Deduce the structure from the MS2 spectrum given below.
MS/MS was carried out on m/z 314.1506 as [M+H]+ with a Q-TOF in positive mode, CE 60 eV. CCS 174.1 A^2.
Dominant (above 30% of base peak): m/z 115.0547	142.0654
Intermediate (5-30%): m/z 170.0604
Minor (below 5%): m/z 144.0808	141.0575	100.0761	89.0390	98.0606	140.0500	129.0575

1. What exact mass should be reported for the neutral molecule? 313.1426
2. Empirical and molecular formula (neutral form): C17H19N3O3
3. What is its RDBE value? 10
4. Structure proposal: Cc1c(C(=O)N2CCC(O)(C(N)=O)CC2)cnc2ccccc12
5. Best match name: 4-hydroxy-1-(4-methylquinoline-3-carbonyl)piperidine-4-carboxamide
